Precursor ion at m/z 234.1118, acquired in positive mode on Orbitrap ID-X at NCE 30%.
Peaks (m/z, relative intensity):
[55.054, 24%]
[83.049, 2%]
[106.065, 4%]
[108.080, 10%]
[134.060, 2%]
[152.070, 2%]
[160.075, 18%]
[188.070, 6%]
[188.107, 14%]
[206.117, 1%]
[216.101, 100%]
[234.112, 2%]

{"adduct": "[M+H]+", "fragments": "216.101 C13H14NO2+, 188.107 C12H14NO+, 188.070 C11H10NO2+, 160.075 C10H10NO+, 108.080 C7H10N+, 106.065 C7H8N+, 55.054 C4H7+", "formula": "C13H15NO3", "smiles": "Cc1ccc(NC(=O)C2CCC2)cc1C(=O)O"}
